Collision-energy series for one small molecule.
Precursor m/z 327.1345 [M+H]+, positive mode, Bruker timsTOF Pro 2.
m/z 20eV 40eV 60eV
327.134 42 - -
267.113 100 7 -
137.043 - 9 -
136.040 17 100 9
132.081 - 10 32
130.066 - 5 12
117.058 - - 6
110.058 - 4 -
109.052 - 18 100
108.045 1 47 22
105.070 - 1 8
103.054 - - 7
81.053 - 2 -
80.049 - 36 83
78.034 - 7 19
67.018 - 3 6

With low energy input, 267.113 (C16H15N2O2+) is the prominent product ion; with high energy input, 109.052 (C6H7NO+) is.
Formula: C18H18N2O4
Name: methyl 2-(1-methyl-2-oxo-1,2-dihydropyridine-4-carbonyl)-1,2,3,4-tetrahydroisoquinoline-1-carboxylate
Smiles: C(=O)(c1ccn(C)c(=O)c1)N1CCc2ccccc2C1C(=O)OC
